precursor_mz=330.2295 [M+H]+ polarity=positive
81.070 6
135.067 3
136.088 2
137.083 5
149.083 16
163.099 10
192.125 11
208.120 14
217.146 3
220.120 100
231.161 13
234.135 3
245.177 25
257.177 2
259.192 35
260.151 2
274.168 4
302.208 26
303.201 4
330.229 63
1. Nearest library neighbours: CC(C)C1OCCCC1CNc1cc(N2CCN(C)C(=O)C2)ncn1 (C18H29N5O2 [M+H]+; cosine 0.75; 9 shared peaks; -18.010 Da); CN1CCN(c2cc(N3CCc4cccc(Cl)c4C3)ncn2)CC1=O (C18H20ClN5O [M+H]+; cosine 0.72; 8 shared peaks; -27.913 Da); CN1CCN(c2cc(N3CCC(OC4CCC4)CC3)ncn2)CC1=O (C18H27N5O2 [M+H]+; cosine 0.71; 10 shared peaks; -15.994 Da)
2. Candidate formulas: C18H27N5O (+2.0 ppm), C18H35NS2 (+3.4 ppm), C12H29F2N5O3 (-4.9 ppm); 10 CHNOPSFCl formulas within 10 ppm
3. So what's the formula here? C18H27N5O
4. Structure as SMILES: CC1CCN(c2cc(N3CCN(C)C(=O)C3)ncn2)CC12CCC2
5. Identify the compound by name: 1-methyl-4-(6-{9-methyl-6-azaspiro[3.5]nonan-6-yl}pyrimidin-4-yl)piperazin-2-one
6. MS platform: Bruker timsTOF Pro 2
7. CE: 40 eV
8. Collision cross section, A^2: 187.5
